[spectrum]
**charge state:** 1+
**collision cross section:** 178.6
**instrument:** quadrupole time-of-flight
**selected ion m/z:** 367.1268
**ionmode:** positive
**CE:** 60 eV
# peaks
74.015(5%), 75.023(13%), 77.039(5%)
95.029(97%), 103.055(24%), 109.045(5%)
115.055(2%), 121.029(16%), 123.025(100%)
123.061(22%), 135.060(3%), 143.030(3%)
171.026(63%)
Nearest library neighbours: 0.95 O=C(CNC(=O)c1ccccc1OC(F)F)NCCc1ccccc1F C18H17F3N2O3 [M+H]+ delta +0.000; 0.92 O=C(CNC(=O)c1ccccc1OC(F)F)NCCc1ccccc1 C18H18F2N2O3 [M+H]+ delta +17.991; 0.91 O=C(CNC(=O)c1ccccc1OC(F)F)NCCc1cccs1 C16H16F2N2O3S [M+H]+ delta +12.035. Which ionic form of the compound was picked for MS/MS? [M+H]+. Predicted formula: C18H17F3N2O3. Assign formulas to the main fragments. 123.025 C7H4FO+; 121.029 C7H5O2+; 103.055 C8H7+; 95.029 C6H4F+; 75.023 C6H3+. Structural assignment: O=C(CNC(=O)c1ccccc1OC(F)F)NCCc1ccc(F)cc1.
